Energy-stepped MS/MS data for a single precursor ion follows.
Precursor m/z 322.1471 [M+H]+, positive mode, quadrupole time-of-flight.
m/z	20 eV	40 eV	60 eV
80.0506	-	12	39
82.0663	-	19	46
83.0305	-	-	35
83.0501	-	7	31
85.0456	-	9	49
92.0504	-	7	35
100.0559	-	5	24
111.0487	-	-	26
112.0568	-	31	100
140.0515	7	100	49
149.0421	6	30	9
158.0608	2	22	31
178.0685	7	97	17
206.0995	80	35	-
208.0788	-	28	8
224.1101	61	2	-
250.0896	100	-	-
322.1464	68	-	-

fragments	250.0896 C10H14F2NO4+; 224.1101 C9H16F2NO3+; 208.0788 C8H12F2NO3+; 206.0995 C9H14F2NO2+; 178.0685 C7H10F2NO2+; 158.0608 C7H9FNO2+; 149.0421 C6H7F2O2+; 83.0501 C5H7O+
formula	C14H21F2NO5
name	cyclopropylmethyl 4-(2-ethoxy-1,1-difluoro-2-oxoethyl)-4-hydroxypiperidine-1-carboxylate
smiles	CCOC(=O)C(F)(F)C1(O)CCN(C(=O)OCC2CC2)CC1
